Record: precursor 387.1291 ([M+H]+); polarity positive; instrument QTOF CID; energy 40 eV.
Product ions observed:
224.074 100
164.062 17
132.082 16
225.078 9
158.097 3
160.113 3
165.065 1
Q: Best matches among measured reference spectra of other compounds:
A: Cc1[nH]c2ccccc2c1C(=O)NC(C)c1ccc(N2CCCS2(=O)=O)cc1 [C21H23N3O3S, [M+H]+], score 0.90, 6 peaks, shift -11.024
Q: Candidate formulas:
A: C19H19FN4O2S (+1.4 ppm), C8H22ClF3N8O2S (-2.3 ppm), C16H23ClF4N2S (+3.0 ppm), C17H18F4N4S (+7.8 ppm); 143 CHNOPSFCl formulas within 10 ppm
Q: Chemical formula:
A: C19H19FN4O2S
Q: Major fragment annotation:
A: 224.074 C11H14NO2S+, 164.062 C8H7FN3+
Q: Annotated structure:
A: CC(Nc1ncnc2c(F)cccc12)c1ccc(N2CCCS2(=O)=O)cc1
